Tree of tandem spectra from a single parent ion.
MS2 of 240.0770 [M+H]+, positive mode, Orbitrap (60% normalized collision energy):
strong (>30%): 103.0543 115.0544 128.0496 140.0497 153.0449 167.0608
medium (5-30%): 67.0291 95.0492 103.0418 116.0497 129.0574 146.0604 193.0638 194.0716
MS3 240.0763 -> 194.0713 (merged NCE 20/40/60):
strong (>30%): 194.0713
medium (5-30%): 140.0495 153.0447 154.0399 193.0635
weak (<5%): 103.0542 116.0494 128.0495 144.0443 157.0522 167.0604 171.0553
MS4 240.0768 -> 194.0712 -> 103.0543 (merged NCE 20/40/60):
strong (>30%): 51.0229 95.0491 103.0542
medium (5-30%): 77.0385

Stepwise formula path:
C13H10N3O2+ -(CH2O2)-> C12H8N3+
{"formula": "C13H9N3O2", "smiles": "O=C(O)c1cc2nccc(-c3ccccc3)n2n1", "name": "7-phenylpyrazolo[1,5-a]pyrimidine-2-carboxylic acid"}
